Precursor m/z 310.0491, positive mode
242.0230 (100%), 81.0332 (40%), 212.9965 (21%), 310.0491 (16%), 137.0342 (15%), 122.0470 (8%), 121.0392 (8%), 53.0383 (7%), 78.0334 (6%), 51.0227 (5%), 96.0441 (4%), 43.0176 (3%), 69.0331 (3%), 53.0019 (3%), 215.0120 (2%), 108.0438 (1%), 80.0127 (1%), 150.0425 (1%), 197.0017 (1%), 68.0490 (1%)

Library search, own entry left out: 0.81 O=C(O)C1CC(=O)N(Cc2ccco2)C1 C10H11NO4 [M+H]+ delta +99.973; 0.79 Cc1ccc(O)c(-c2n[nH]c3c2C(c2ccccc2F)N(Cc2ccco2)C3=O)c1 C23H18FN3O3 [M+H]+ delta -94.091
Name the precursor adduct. [M+H]+
So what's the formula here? C12H11N3O5S
Q: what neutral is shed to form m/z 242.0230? C4H4O
Q: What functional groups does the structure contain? sulfonamide; furan
What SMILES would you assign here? Cc1nnc(-c2ccc(S(=O)(=O)NCc3ccco3)o2)o1
So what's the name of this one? N-[(FURAN-2-YL)METHYL]-5-(5-METHYL-1,3,4-OXADIAZOL-2-YL)FURAN-2-SULFONAMIDE
MS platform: Orbitrap ID-X
Collision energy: stepped or merged NCE 15/20/60
